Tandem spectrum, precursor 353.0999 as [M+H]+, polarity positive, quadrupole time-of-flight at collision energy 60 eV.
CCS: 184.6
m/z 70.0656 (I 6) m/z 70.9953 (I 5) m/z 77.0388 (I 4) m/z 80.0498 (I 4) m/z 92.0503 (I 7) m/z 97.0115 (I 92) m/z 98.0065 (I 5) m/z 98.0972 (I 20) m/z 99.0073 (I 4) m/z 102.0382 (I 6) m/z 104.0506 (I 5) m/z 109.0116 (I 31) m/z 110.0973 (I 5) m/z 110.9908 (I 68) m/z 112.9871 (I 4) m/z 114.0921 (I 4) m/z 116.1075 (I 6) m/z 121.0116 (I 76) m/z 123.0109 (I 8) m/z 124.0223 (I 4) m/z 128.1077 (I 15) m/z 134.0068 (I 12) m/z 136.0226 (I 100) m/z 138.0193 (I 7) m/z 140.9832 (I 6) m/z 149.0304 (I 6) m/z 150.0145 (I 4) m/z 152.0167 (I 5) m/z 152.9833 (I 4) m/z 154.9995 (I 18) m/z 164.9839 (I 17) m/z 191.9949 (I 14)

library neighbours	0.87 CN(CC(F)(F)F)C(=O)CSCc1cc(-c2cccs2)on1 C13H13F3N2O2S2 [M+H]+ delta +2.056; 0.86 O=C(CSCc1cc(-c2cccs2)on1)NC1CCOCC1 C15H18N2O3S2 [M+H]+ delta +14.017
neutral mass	352.0915
formula	C16H20N2O3S2
precursor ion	C16H21N2O3S2+
fragments	136.0226 C7H6NS+; 110.9908 C5H3OS+; 98.0972 C6H12N+
smiles	CC1CN(C(=O)CSCc2cc(-c3cccs3)on2)CC(C)O1
name	1-(2,6-dimethylmorpholin-4-yl)-2-({[5-(thiophen-2-yl)-1,2-oxazol-3-yl]methyl}sulfanyl)ethan-1-one
